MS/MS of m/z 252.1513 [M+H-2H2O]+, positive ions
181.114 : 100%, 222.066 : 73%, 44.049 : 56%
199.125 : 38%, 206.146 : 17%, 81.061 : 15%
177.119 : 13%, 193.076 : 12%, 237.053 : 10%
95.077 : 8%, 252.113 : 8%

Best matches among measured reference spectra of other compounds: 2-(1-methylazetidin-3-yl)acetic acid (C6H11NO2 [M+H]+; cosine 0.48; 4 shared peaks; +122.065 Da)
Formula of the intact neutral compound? C11H22BN3O5
PRECURSOR_FORMULA: C11H19BN3O3+
Interpreted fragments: 206.146 C10H17BN3O+; 199.125 C8H16BN2O3+; 181.114 C8H14BN2O2+; 177.119 C9H14BN2O+; 44.049 C2H6N+
Enter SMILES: C(C)(N)C(=O)N1CC(CCCB(O)O)C(N)(C(=O)O)C1
Annotated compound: Numidargistat
Instrument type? Orbitrap ID-X
CE: 45% (normalized)
